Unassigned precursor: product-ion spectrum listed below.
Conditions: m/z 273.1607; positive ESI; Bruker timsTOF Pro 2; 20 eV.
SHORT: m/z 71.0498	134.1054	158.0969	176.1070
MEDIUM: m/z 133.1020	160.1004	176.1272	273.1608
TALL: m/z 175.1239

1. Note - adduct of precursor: [M+H]+
2. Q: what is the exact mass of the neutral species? 272.1525
3. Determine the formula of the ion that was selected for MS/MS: C16H21N2O2+
4. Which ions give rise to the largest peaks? 175.1239 C11H15N2+, 160.1004 C10H12N2+, 133.1020 C10H13+
5. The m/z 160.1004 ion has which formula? C10H12N2+
6. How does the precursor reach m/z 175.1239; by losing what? C5H6O2
7. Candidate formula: C16H20N2O2
8. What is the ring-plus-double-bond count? 8
9. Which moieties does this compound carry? benzene ring
10. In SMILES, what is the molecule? Cc1cc(C)c(Cc2noc(C3CCCO3)n2)c(C)c1
